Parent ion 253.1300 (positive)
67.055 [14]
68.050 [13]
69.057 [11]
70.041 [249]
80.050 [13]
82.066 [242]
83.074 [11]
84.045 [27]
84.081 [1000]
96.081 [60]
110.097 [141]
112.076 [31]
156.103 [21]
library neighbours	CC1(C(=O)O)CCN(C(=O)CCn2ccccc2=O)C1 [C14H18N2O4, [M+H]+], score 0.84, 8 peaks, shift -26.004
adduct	[M+H]+
neutral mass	252.1222
formula	C11H16N4O3
smiles	CC(C(=O)N1CCCCC1C(=O)O)n1cncn1
instrument	Bruker timsTOF Pro 2
collision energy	60 eV
